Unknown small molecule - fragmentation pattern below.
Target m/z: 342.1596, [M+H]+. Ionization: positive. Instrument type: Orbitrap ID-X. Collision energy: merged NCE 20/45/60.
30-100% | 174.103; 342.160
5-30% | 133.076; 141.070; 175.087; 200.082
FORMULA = C22H19N3O
GROUPS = amide, benzene ring
SMILES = Cc1nc2ccc(NC(=O)Cc3cccc4ccccc34)cc2nc1C
